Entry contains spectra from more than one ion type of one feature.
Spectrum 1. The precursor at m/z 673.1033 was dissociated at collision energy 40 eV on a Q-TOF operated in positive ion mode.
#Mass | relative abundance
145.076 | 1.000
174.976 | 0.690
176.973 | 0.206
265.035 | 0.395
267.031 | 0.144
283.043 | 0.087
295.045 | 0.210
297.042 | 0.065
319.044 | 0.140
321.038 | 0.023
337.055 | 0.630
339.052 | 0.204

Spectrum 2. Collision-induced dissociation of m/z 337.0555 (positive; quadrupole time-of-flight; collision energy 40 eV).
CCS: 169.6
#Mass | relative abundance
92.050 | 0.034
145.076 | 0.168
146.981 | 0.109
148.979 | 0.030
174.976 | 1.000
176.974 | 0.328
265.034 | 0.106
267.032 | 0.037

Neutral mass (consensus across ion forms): 336.0480 from 673.1033 as [2M+H]+, 336.0482 from 337.0555 as [M+H]+
1. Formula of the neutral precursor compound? C16H11ClF2N2O2
2. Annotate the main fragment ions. from the [M+H]+ precursor, 265.034 C13H8ClF2N2+, 174.976 C7H2ClF2O+, 146.981 C6H2ClF2+, 145.076 C9H9N2+, 92.050 C6H6N+
3. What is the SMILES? O=C1CCN(C(=O)c2ccc(F)c(Cl)c2F)c2ccccc2N1
